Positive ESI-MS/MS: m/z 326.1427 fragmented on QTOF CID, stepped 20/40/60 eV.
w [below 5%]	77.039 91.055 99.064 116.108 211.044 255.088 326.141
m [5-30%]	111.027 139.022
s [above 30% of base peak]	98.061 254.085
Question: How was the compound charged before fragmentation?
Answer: [M+H]+
Question: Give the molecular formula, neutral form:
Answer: C16H23NO4S
Question: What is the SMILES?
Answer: C1(C)(C)COCCN1C(=O)CCS(=O)(=O)c1ccc(C)cc1
